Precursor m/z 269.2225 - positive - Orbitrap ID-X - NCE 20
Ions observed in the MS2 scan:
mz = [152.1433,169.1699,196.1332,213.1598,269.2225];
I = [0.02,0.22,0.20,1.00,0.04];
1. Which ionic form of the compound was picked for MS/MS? [M+H]+
2. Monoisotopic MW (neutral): 268.2151
3. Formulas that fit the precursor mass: C15H28N2O2 (+0.5 ppm)
4. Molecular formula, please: C15H28N2O2
5. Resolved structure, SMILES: CC(C)(C)OC(=O)N1CCCC2(CCCC(N)C2)C1
6. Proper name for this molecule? tert-Butyl 8-amino-2-azaspiro[5.5]undecane-2-carboxylate
